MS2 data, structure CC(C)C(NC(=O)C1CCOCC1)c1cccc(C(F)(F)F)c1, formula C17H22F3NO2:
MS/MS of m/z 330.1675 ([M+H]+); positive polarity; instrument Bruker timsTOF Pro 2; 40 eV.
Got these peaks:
85.0648:8[C5H9O+] 153.0513:2 159.0422:100[C8H6F3+] 173.0575:6
CCS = 175.8
